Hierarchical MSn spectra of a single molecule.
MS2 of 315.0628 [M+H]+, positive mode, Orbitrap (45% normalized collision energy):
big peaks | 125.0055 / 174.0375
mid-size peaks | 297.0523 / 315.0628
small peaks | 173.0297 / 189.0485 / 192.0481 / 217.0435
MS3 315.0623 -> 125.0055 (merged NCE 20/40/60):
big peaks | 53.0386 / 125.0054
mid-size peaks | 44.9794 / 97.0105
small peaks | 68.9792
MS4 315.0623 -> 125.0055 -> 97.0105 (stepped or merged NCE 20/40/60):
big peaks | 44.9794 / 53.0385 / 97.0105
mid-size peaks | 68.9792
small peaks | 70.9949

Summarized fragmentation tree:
C16H15N2OS2+ -(C10H10N2S)-> C6H5OS+ -(CO)-> C5H5S+
Question: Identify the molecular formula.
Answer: C16H14N2OS2
Question: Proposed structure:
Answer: c1cc(C)sc1C(=O)NCc1cncc(-c2cccs2)c1
